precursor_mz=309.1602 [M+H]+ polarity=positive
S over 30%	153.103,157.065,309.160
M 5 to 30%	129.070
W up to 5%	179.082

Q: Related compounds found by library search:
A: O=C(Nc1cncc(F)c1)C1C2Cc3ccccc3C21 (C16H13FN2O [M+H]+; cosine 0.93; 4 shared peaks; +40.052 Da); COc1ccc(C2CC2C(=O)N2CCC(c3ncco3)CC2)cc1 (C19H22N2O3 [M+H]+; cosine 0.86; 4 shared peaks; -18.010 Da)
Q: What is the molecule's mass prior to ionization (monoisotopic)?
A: 308.1525
Q: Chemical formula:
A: C19H20N2O2
Q: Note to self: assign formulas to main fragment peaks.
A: 179.082 C9H11N2O2+, 157.065 C11H9O+, 153.103 C8H13N2O+, 129.070 C10H9+
Q: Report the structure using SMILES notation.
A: O=C(C1C2Cc3ccccc3C21)N1CCC(c2ncco2)CC1
Q: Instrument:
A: Bruker timsTOF Pro 2
Q: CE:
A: 20 eV
Q: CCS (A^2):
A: 171.4
